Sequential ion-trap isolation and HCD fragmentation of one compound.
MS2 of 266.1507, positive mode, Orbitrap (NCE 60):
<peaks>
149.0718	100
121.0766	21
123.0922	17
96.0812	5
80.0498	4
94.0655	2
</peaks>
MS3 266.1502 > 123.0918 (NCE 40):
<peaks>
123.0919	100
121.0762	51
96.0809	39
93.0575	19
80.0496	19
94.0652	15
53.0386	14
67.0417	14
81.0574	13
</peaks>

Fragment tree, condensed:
C13H20N3O3+ -(C6H9NO3)-> C7H11N2+
Q: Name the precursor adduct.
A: [M+H]+
Q: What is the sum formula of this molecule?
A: C13H19N3O3
Q: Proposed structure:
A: Cc1ccc(NC(=O)NC2(CO)CCOC2)c(C)n1
